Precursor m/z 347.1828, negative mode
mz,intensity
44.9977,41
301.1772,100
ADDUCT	[M+HCOO]-
NEUTRAL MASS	302.1855
FORMULA	C15H22N6O
PRECURSOR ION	C16H23N6O3-
NEUTRAL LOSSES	CH2O2 (formic acid from the adduct) to 301.1772
GROUPS	amide; pyrazole
SMILES	CCC(CC)C(=O)NCCNc1ccc(-n2cccn2)nn1
NAME	2-ethyl-N-(2-{[6-(1H-pyrazol-1-yl)-3-pyridazinyl]amino}ethyl)butanamide
INSTRUMENT	Orbitrap ID-X
COLLISION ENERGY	NCE 15%
